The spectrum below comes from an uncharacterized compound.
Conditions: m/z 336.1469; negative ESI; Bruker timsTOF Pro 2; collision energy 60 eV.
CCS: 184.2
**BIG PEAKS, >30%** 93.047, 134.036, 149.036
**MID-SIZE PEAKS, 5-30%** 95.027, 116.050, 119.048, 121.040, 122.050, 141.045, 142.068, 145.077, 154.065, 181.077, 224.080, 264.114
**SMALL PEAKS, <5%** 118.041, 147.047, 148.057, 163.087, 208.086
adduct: [M-H]-
formula: C18H19N5O2
smiles: Cc1cn2nnc(C(=O)NC3(c4ccccc4)CC3(C)C)c2c(=O)[nH]1
